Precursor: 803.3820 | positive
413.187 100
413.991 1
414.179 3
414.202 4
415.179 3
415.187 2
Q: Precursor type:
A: [2M+Na]+
Q: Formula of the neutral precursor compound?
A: C21H30N2O3S
Q: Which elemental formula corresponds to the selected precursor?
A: C42H60N4NaO6S2+
Q: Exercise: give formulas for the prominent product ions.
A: 413.187 C21H30N2NaO3S+
Q: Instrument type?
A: Bruker timsTOF Pro 2
Q: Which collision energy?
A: 20/40/60 eV combined
Q: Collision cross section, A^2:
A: 276.4
